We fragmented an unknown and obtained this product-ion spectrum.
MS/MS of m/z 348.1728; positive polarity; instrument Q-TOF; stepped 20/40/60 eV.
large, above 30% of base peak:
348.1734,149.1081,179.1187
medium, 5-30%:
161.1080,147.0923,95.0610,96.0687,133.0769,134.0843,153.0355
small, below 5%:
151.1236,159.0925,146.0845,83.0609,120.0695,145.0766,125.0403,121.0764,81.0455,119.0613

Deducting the [M+H]+ adduct from the precursor gives 348.1728 - 1.0073 = 347.1655 Da.
Taking C18H22FN3O3 from the 52 candidates at 10 ppm (+2.9 ppm error, RDBE 9).
Diagnostic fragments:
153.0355 C8H6FO2+, loss of C10H17N3O
134.0843 C8H10N2+, loss of C10H13FNO3
96.0687 C5H8N2+, loss of C13H15FNO3
Which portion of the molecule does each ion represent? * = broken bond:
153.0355 *C(=O)c1cccc(OC)c1F
96.0687 *C(*)c1nccn1C
The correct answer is 2-fluoro-3-methoxy-N-[(1-methyl-1H-imidazol-2-yl)(oxan-4-yl)methyl]benzamide, C18H22FN3O3, SMILES COc1cccc(C(=O)NC(c2nccn2C)C2CCOCC2)c1F.
